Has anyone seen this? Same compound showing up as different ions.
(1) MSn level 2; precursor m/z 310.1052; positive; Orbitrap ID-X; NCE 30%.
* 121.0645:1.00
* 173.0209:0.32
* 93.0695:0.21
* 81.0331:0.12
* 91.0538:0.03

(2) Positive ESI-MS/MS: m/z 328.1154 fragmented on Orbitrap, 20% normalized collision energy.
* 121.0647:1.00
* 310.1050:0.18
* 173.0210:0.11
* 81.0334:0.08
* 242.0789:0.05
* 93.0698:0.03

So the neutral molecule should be 327.1085 from 310.1052 as [M+H-H2O]+; 327.1081 from 328.1154 as [M+H]+.
Suggest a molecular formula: C16H16F3NO3. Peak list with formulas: from the [M+H-H2O]+ precursor, 173.0209 C8H4F3O+; 121.0645 C8H9O+; 93.0695 C7H9+; 91.0538 C7H7+; 81.0331 C5H5O+. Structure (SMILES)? CC(O)(CNC(=O)c1ccccc1C(F)(F)F)Cc1ccco1.
